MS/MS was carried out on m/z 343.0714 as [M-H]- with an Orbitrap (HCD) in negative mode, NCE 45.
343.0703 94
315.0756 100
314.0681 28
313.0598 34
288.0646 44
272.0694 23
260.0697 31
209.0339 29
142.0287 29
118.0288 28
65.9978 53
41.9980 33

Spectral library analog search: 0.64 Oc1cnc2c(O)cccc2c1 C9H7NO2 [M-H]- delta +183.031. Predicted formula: C20H12N2O4. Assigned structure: N#Cc1c(-c2ccc3c(c2)OCO3)c2c([nH]c1=O)-c1ccccc1OC2.
